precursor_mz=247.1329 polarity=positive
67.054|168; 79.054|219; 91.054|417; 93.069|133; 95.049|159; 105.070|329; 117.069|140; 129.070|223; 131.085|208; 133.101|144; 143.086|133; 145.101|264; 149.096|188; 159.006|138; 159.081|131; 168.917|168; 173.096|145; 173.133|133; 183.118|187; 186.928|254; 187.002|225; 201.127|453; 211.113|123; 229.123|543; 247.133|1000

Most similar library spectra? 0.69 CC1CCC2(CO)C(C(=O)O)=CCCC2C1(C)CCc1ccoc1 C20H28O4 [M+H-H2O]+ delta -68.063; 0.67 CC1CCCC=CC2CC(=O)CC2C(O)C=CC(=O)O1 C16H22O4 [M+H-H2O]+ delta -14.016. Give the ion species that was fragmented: [M+H-H2O]+. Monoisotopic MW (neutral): 264.1362. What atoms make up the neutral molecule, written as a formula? C15H20O4. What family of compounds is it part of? Prenol lipids / Terpene lactones. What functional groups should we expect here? lactone. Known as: (4R)-3-methylidene-4-[(E)-3-methyl-4-(4-methyl-5-oxooxolan-2-yl)but-2-enyl]oxolan-2-one. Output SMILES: C=C1C(=O)OCC1CC=C(C)CC1CC(C)C(=O)O1. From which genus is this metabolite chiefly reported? Anthemis. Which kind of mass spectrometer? Orbitrap ID-X. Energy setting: NCE 20/30/60 merged.
